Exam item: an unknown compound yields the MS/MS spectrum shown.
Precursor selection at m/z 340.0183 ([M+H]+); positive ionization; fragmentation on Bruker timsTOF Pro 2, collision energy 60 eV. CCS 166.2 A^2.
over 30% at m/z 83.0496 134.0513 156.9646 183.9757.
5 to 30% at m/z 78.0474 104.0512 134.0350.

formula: C14H14BrNO4
smiles: O=C(O)C(NC(=O)C1C2COCC21)c1ccccc1Br
